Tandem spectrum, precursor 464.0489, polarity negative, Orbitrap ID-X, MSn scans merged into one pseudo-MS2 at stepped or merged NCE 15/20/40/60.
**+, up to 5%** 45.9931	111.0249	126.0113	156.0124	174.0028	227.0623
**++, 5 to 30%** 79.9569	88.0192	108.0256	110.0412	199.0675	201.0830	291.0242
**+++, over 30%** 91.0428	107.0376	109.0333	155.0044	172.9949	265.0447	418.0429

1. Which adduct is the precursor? [M+HCOO]-
2. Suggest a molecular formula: C19H15ClFN3O3S
3. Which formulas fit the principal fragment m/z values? 418.0429 C19H14ClFN3O3S-; 110.0412 C6H5FN-; 91.0428 C6H5N-
4. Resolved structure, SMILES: O=C(Nc1ccc(Cl)cc1)Nc1ccc(S(=O)(=O)Nc2ccc(F)cc2)cc1
